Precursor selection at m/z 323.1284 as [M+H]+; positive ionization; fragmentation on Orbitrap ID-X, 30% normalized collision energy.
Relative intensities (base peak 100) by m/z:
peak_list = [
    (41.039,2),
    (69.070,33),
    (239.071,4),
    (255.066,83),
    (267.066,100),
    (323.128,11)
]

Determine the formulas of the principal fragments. 267.066 C16H11O4+, 255.066 C15H11O4+, 239.071 C15H11O3+, 69.070 C5H9+. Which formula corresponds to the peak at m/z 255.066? C15H11O4+. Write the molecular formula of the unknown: C20H18O4. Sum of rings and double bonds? 12. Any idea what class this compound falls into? Isoflavonoids / Isoflav-2-enes. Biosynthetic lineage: Shikimates and Phenylpropanoids; Isoflavonoids. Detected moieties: phenol; benzene ring; prenyl. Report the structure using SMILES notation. CC(C)=CCc1cc(-c2coc3cc(O)ccc3c2=O)ccc1O. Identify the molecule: Neobavaisoflavone. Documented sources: Cullen corylifolium, Erythrina sigmoidea, Erythrina latissima.
